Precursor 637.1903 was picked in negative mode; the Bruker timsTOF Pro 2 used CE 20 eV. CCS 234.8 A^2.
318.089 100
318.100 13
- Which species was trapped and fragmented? [2M-H]-
- Calculate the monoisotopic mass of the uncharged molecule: 319.0991
- Which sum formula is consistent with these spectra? C15H17N3O3S
